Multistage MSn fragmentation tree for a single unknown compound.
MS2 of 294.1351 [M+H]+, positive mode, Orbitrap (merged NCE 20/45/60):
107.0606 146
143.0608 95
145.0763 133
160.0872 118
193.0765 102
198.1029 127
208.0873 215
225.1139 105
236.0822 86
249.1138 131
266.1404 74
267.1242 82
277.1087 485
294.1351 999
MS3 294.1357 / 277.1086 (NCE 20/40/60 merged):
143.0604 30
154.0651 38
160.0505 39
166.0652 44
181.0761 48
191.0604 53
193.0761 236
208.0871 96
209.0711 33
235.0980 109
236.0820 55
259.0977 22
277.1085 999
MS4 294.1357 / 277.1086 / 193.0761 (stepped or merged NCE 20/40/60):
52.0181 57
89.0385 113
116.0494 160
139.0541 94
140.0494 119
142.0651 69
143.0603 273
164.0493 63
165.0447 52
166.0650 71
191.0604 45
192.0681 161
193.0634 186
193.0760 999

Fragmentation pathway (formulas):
C16H16N5O+, minus H3N gives C16H13N4O+
Formula: C16H15N5O
Smiles: c12c(nc(C)[nH]c1=O)CN(c1ncnc3ccc(C)cc13)C2
